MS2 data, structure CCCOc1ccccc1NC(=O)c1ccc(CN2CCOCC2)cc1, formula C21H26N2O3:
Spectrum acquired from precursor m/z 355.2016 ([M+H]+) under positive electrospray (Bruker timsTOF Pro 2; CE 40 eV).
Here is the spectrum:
90.048 -> 32 [C7H6+]
91.055 -> 27 [C7H7+]
108.045 -> 27 [C6H6NO+]
118.042 -> 100 [C8H6O+]
150.092 -> 14 [C9H12NO+]
198.092 -> 31 [C13H12NO+]
225.128 -> 36
240.139 -> 59 [C16H18NO+]
